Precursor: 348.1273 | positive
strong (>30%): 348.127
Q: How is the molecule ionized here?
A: [M+H]+
Q: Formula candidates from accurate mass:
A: C12H27Cl2N3O2S (-0.2 ppm), C17H19FN3O2P (+0.4 ppm), C19H17N5S (-1.3 ppm), C9H22ClN5O7 (-2.2 ppm); 35 CHNOPSFCl formulas within 5 ppm
Q: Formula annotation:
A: C19H17N5S
Q: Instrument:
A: Orbitrap ID-X
Q: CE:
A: NCE 20%
